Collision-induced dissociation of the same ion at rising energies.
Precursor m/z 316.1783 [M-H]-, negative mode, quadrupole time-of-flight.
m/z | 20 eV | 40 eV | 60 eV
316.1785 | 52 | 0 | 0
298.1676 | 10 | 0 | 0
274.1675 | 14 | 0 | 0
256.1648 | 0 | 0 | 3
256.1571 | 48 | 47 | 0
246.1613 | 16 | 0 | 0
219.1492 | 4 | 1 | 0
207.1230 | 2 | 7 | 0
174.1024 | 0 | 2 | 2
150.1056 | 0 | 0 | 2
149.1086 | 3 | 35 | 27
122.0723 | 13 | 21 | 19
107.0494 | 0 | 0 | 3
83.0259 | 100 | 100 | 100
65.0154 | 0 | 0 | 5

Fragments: 274.1675 C14H20N5O-, 256.1571 C14H18N5-, 149.1086 C9H13N2-, 122.0723 C6H8N3-, 83.0259 C3H3N2O-
Formula: C16H23N5O2
Smiles: Cc1nc(C(C)(C)NC(=O)c2cc(C3CCCCC3)[nH]n2)no1
